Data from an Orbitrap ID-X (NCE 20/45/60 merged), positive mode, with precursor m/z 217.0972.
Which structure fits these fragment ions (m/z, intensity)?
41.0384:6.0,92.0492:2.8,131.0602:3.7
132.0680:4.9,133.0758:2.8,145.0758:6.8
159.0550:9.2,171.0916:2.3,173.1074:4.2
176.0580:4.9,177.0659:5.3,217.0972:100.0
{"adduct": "[M+H]+", "neutral_mass": "216.0899", "precursor_ion": "C12H13N2O2+", "fragments": "177.0659 C9H9N2O2+; 159.0550 C9H7N2O+; 145.0758 C9H9N2+; 132.0680 C8H8N2+; 41.0384 C3H5+", "formula": "C12H12N2O2", "rdbe": "8", "groups": "carboxylic acid; benzene ring; imidazole", "smiles": "Cc1nc2cc(C(=O)O)ccc2n1C1CC1"}
